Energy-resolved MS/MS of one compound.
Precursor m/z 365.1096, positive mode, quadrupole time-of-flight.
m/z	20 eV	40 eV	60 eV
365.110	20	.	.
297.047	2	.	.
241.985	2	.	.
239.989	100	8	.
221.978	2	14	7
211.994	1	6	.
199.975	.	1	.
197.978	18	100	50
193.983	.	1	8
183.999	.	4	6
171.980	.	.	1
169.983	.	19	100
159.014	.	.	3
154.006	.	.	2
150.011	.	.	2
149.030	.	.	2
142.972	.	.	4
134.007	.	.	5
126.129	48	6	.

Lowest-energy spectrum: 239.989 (C10H7ClNO2S+) on top. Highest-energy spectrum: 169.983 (C7H5ClNS+) on top.
1. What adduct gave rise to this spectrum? [M+H]+
2. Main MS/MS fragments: 239.989 C10H7ClNO2S+, 221.978 C10H5ClNOS+, 197.978 C8H5ClNOS+, 169.983 C7H5ClNS+, 126.129 C8H16N+
3. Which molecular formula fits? C18H21ClN2O2S
4. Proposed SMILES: O=C1Nc2cc(Cl)ccc2SC1CC(=O)N(C1CCCC1)C1CC1
